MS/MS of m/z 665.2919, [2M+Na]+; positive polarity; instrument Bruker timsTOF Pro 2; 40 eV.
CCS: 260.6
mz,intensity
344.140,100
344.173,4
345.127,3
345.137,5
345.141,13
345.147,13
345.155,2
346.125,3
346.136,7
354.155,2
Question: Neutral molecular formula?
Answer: C16H23N3O2S
Question: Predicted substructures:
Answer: amide; imidazole; thiazole
Question: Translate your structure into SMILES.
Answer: c1cn2cc(CC(=O)NCCOC3CCCCC3C)nc2s1
